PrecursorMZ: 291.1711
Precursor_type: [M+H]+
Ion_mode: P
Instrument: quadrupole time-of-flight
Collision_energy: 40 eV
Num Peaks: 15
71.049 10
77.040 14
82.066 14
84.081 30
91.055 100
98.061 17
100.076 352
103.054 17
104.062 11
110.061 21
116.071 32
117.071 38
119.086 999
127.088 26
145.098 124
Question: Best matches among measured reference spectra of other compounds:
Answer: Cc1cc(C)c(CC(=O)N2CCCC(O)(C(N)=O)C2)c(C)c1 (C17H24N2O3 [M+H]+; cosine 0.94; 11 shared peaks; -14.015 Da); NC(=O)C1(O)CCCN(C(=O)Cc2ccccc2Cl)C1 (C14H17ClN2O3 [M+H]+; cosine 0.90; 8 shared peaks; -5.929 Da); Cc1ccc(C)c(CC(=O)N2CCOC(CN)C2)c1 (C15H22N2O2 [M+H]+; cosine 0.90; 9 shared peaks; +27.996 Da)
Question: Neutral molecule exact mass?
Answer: 290.1630
Question: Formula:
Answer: C16H22N2O3
Question: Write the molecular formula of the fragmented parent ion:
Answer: C16H23N2O3+
Question: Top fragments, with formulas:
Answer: 145.098 C6H13N2O2+; 119.086 C9H11+; 117.071 C9H9+; 116.071 C5H10NO2+; 100.076 C5H10NO+; 91.055 C7H7+
Question: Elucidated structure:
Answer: Cc1cccc(C)c1CC(=O)N1CCCC(O)(C(N)=O)C1
